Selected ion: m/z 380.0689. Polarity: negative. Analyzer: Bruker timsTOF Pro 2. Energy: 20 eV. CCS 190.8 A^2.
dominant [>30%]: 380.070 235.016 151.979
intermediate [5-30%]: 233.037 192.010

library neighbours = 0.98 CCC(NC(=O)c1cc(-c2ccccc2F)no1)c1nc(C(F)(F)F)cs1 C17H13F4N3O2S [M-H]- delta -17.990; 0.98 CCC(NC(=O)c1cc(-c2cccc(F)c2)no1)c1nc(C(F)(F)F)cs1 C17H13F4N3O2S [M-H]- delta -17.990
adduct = [M-H]-
formula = C17H14F3N3O2S
fragments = 235.016 C8H6F3N2OS-; 192.010 C7H5F3NS-; 151.979 C4HF3NS-
name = 3-phenyl-N-{1-[4-(trifluoromethyl)-1,3-thiazol-2-yl]propyl}-1,2-oxazole-5-carboxamide
smiles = CCC(NC(=O)c1cc(-c2ccccc2)no1)c1nc(C(F)(F)F)cs1
